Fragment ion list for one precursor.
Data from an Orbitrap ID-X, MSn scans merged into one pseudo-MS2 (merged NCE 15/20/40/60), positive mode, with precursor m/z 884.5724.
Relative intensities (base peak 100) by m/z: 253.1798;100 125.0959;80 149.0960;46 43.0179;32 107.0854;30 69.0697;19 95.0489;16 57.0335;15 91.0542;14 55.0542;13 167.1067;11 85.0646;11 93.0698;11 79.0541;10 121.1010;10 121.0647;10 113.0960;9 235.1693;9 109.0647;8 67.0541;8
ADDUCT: [M+NH4]+
PRECURSOR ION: C47H82NO14+
FRAGMENTS: 253.1798 C15H25O3+, 149.0960 C10H13O+, 125.0959 C8H13O+
DIAGNOSTIC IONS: 69.0697 = prenyl cation
FORMULA: C47H78O14
CLASS: Fatty Acyls / Fatty acids and conjugates
NP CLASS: Polyketides / Polyethers / Polyether ionophores
GROUPS: carboxylic acid, ketone, alcohol, methoxy
SMILES: COC1CCC(OC2CC(C3(C)CCC4(CC(O)C(C)C(C(C)C=C(C)C(=O)C(C)CC(C)C(=O)O)O4)O3)OC3(OC(C4OC(O)(CO)C(C)CC4C)CC3C)C2C)OC1C
NAME: Dianemycin
